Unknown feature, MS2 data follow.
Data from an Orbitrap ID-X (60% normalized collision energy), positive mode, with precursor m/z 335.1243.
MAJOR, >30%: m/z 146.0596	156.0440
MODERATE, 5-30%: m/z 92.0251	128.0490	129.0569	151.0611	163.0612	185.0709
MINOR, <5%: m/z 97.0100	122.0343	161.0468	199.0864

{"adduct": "[M+H]+", "formula": "C17H14N6O2", "smiles": "COc1ccc2nnc(CNC(=O)c3ccc4ncccc4c3)n2n1"}
